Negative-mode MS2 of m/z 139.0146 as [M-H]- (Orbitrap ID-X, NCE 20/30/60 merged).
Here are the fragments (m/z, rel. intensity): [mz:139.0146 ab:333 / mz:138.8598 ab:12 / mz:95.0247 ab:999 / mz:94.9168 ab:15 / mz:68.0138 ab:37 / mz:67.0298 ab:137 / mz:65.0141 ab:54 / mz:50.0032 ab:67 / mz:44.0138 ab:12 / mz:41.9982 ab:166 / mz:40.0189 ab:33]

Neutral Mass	140.0222
Fragments	95.0247 C4H3N2O-; 67.0298 C3H3N2-; 65.0141 C3HN2-; 41.9982 CNO-
Formula	C5H4N2O3
Rdbe	5
Class	Diazines / Pyrazines
Smiles	c1(=O)cnc(C(=O)O)c[nH]1
Name	5-hydroxypyrazine-2-carboxylic acid
